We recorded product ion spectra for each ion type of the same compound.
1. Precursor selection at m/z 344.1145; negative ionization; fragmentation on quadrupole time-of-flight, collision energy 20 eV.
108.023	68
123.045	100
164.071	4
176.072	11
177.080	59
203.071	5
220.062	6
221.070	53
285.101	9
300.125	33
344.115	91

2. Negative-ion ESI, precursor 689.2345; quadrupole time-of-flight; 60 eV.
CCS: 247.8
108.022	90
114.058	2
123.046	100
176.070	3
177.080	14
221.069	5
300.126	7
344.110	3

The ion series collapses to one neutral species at 345.1218 from 344.1145 as [M-H]-, 345.1209 from 689.2345 as [2M-H]-.
Question: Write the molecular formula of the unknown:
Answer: C18H19NO6
Question: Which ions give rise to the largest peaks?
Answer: from the [2M-H]- precursor, 300.126 C17H18NO4-; 177.080 C10H11NO2-; 176.070 C10H10NO2-; 123.046 C7H7O2-; 108.022 C6H4O2-
Question: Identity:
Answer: 1-{5-[(2-methoxyphenoxy)methyl]furan-2-carbonyl}pyrrolidine-2-carboxylic acid
Question: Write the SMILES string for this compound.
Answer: COc1ccccc1OCc1ccc(C(=O)N2CCCC2C(=O)O)o1
